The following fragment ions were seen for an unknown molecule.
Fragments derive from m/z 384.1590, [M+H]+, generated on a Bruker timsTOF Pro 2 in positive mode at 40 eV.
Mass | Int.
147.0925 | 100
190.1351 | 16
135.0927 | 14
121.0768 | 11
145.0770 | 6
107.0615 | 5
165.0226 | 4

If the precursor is [M+H]+, then M = 384.1590 - 1.0073 = 383.1517 Da.
97 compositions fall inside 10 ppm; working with C20H22ClN5O (+1.1 ppm; RDBE 12).
Annotated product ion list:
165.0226 C8H6ClN2+, loss of C12H17N3O
147.0925 C9H11N2+, loss of C11H12ClN3O
121.0768 C7H9N2+, loss of C13H14ClN3O
All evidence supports C20H22ClN5O with the connectivity Clc1ccc(-c2noc(CCN3CCCN(c4ccccn4)CC3)n2)cc1.
